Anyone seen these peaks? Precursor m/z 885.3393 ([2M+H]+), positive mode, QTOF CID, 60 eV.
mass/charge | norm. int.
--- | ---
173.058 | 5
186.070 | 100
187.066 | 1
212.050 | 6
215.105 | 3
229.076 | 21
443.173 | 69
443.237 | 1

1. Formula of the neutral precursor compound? C20H25F3N4O2S
2. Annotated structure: CC(C)CC(NC(=O)Nc1nnc(C2CCOCC2)s1)c1cccc(C(F)(F)F)c1
3. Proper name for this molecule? 1-{3-methyl-1-[3-(trifluoromethyl)phenyl]butyl}-3-[5-(oxan-4-yl)-1,3,4-thiadiazol-2-yl]urea
